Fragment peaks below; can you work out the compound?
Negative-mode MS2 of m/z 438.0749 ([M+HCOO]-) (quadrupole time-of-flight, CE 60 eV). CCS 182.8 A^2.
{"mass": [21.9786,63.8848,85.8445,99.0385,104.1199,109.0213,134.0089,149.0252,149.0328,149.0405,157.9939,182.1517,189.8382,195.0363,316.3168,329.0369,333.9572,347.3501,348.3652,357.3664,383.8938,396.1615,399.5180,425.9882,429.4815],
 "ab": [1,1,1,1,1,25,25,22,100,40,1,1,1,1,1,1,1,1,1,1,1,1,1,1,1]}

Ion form [M+HCOO]-; neutral M computed as 438.0749 - 44.9982 = 393.0767.
176 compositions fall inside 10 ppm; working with C15H15F4N3O3S (-0.8 ppm; RDBE 8).
Assign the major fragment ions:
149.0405 C9H6FO-, loss of C7H10F3N3O4S
149.0328 C5H4F3N2-, loss of C11H12FNO5S
109.0213 C5H2FN2-, loss of C11H14F3NO5S
Bond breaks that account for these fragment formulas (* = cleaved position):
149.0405 *COCC(*)c1ccc(F)cc1
149.0328 *c1cn(C)nc1C(F)(F)F
The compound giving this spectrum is 3-(4-fluorophenyl)-4-{[1-methyl-3-(trifluoromethyl)-1H-pyrazol-4-yl]sulfonyl}morpholine, C15H15F4N3O3S, SMILES Cn1cc(S(=O)(=O)N2CCOCC2c2ccc(F)cc2)c(C(F)(F)F)n1.
